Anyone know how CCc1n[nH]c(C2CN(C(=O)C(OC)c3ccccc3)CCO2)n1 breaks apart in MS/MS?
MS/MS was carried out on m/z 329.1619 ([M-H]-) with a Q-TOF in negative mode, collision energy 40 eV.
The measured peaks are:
m/z;Height
95.049;0.02
109.065;0.06
110.072;0.12
122.072;0.11
124.052;0.07
135.068;0.05
136.076;0.11
151.099;0.32
163.098;0.04
181.110;1.00
